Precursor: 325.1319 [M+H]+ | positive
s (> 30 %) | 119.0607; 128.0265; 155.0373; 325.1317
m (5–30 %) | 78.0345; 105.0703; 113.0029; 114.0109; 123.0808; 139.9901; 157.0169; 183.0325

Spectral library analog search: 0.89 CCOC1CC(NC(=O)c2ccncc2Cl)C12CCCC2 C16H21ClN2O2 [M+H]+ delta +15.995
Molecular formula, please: C16H21ClN2O3
Canonical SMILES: O=C(NC1CC(OCC)C12CCOCC2)c1ccncc1Cl
Name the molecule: 3-chloro-N-[(1R,3R)-3-ethoxy-7-oxaspiro[3.5]nonan-1-yl]pyridine-4-carboxamide
Instrument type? Bruker timsTOF Pro 2
Which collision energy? stepped 20/40/60 eV
CCS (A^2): 185.3
